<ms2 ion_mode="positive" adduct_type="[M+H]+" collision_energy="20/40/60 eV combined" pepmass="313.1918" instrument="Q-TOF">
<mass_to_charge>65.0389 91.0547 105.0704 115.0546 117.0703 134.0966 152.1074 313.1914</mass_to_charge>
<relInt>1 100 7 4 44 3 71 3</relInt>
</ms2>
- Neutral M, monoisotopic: 312.1838
- Deduce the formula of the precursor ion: C19H25N2O2+
- Major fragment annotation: 152.1074 C9H14NO+, 117.0703 C9H9+, 115.0546 C9H7+, 105.0704 C8H9+, 91.0547 C7H7+
- Name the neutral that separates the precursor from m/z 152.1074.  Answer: C10H11NO
- Fingerprint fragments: 91.0547 = benzyl/tropylium
- So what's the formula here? C19H24N2O2
- DBE: 9
- 2D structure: C(CCNC(=O)NC(CO)Cc1ccccc1)c1ccccc1
